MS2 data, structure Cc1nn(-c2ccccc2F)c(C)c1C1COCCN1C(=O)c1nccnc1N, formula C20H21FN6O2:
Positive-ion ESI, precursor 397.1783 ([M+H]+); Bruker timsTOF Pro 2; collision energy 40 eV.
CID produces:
94.041 59
112.051 3
121.052 31
122.036 61
136.056 14
165.078 100
191.098 3
192.083 2
203.099 7
207.088 12
217.115 5
233.109 94
Ion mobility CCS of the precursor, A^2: 193.7
